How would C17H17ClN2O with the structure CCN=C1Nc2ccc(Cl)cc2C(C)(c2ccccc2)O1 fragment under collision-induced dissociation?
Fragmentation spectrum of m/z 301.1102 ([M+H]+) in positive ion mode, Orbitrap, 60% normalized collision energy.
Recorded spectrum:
44.0132; I=7 "CH2NO+"
103.0543; I=44 "C8H7+"
117.0574; I=100 "C8H7N+"
128.0263; I=7 "C6H7ClN+"
152.0263; I=74 "C8H7ClN+"
180.0811; I=8 "C13H10N+"
194.0968; I=8 "C14H12N+"
195.1045; I=8 "C14H13N+"
